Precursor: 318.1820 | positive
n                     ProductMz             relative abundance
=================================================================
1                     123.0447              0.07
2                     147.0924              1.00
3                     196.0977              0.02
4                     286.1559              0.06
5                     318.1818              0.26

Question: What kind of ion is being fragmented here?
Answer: [M+H]+
Question: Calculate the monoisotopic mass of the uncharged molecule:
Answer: 317.1739
Question: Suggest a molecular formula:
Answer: C17H23N3O3
Question: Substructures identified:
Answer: amide; methoxy; pyrrolidine; furan; imidazole
Question: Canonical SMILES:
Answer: COC1CC(c2nc(C)c(C)[nH]2)N(C(=O)c2c(C)coc2C)C1
Question: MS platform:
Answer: Bruker timsTOF Pro 2
Question: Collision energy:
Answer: 20 eV
Question: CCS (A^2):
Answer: 176.2
